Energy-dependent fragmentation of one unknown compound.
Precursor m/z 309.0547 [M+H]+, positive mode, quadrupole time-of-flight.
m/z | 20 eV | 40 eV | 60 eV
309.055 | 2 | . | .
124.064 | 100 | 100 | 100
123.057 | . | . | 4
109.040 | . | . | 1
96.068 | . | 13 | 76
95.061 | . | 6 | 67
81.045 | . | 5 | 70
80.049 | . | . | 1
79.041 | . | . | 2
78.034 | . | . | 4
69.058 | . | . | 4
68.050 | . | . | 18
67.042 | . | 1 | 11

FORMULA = C13H12N2O5S
SMILES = Cn1cccc(NS(=O)(=O)c2ccc(C(=O)O)cc2)c1=O
